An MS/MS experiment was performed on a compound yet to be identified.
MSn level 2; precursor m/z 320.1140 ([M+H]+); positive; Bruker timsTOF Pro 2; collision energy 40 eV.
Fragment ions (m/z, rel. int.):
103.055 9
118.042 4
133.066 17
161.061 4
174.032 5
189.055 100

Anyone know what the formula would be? C16H17NO6. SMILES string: COc1cccc2c(C)c(C(=O)N3CCOCC3C(=O)O)oc12. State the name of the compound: 4-(7-methoxy-3-methyl-1-benzofuran-2-carbonyl)morpholine-3-carboxylic acid.
